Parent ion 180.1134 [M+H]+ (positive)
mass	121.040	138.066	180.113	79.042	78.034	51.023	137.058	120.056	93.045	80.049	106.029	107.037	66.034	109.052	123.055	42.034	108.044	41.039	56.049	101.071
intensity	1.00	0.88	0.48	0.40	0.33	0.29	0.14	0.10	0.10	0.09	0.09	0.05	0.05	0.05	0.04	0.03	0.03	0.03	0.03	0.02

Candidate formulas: C9H13N3O (+1.5 ppm), C6H14FN3O2 (-4.9 ppm). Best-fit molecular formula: C9H13N3O. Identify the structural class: Pyridines and derivatives / Pyridinecarboxylic acids and derivatives. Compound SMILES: CC(C)NNC(=O)c1ccncc1. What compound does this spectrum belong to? iproniazid. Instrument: Orbitrap ID-X, MSn scans merged into one pseudo-MS2. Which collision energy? stepped or merged NCE 20/30/40/60.
